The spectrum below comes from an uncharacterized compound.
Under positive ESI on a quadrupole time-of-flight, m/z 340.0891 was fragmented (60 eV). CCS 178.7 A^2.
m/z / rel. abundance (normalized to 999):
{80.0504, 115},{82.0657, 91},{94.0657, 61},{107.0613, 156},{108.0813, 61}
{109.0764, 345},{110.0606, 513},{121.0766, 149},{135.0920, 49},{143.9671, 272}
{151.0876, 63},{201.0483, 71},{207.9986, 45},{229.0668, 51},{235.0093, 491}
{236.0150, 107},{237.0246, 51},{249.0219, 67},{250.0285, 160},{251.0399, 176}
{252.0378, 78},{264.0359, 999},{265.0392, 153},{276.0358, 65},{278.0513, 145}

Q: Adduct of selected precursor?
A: [M+H]+
Q: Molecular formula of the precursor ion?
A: C15H19ClN3O2S+
Q: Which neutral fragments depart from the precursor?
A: C4H8O2 (C4H8O2) to 252.0378
Q: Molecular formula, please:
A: C15H18ClN3O2S
Q: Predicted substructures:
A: alcohol; aniline nitrogen; thiophene; pyrimidine; aryl chloride
Q: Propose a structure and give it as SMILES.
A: OCCN(CCO)c1nc(-c2ccc(Cl)s2)nc2c1CCC2
